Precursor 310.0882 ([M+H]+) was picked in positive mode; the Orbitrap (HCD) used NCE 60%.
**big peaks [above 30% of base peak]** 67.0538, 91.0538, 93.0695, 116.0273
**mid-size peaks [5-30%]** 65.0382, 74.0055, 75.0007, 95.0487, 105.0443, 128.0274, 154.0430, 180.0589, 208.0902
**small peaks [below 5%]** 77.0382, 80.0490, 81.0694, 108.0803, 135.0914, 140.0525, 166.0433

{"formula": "C13H16ClN5S", "groups": "aniline nitrogen, piperidine, pyrrolidine, pyrazole, aryl chloride", "smiles": "Cc1nsc(N2C3CCC2CC(n2cc(Cl)cn2)C3)n1"}
